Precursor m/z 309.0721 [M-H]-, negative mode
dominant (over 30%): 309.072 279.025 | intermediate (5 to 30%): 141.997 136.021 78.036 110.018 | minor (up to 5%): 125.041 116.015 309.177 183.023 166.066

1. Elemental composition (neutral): C14H15FN2O3S
2. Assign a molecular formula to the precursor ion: C14H14FN2O3S-
3. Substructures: methoxy, sulfonamide, benzene ring, pyridine, aryl fluoride
4. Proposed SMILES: c1ccncc1S(=O)(=O)NC(C)c1ccc(OC)c(F)c1
5. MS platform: Bruker timsTOF Pro 2
6. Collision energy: 20/40/60 eV combined
7. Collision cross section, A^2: 166.8
